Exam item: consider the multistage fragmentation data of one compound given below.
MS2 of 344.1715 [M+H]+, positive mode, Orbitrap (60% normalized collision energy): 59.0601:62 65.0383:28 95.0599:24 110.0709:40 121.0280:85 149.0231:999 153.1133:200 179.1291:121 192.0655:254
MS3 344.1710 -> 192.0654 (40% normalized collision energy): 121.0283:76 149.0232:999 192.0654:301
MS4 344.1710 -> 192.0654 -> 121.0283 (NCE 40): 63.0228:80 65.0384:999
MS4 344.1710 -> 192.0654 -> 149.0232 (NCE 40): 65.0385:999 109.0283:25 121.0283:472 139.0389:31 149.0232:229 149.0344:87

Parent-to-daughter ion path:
C17H22N5O3+ -(C7H12N4)-> C10H10NO3+ -(C3H5NO)-> C7H5O2+
C17H22N5O3+ -(C7H12N4)-> C10H10NO3+ -(C2H5N)-> C8H5O3+
formula	C17H21N5O3
smiles	c1c(C(=O)NCCNc2cc(NCC)nc(C)n2)ccc2c1OCO2
